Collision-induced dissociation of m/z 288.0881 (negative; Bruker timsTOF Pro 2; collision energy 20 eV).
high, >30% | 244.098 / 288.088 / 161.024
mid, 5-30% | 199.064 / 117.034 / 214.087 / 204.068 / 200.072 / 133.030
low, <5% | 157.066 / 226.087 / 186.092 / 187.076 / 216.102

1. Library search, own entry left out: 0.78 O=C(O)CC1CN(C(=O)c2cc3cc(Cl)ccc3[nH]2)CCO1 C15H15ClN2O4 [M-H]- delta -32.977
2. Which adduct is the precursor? [M-H]-
3. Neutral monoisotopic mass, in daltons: 289.0950
4. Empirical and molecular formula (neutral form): C15H15NO5
5. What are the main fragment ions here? 244.098 C14H14NO3-, 214.087 C13H12NO2-, 204.068 C11H10NO3-, 199.064 C12H9NO2-, 117.034 C8H5O-
6. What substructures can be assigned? carboxylic acid; amide; benzene ring; morpholine; furan
7. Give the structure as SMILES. C1(CC(=O)O)CN(C(=O)c2coc3ccccc23)CCO1
8. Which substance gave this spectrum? 2-[4-(1-benzofuran-3-carbonyl)morpholin-2-yl]acetic acid
